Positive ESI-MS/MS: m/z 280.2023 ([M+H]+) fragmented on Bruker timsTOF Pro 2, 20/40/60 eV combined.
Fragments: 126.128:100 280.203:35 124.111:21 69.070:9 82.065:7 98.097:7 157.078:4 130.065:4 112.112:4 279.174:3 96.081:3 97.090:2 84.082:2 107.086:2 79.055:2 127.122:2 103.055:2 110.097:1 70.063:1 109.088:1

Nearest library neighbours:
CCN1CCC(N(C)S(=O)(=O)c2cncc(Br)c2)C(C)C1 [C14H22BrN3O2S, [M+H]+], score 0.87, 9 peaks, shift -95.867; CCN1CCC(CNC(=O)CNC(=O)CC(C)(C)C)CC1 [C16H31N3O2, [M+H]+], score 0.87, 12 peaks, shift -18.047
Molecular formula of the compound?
C15H25N3O2
Proposed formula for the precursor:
C15H26N3O2+
What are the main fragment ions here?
130.065 C9H8N+, 126.128 C8H16N+, 124.111 C8H14N+, 112.112 C7H14N+, 98.097 C6H12N+, 82.065 C5H8N+, 69.070 C5H9+
Which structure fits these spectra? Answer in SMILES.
c1cc(C(=O)N(C)C2CCN(CC)CC2C)oc1CN
